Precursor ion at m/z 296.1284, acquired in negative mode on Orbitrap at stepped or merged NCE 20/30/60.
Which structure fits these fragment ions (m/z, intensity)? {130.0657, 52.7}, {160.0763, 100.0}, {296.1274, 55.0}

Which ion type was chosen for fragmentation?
[M-H]-
What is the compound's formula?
C18H19NO3
SMILES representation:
COc1ccc(C(O)CNC(=O)C=Cc2ccccc2)cc1
Identified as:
(-)-aegeline
The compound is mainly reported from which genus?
Aegle
